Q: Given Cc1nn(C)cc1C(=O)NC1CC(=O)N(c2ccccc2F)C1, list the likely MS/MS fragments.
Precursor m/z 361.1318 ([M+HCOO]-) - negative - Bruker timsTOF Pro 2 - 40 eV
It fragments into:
over 30%:
138.067
5 to 30%:
95.061	110.040	134.041	156.046	178.099	253.110	273.116
CCS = 188.1
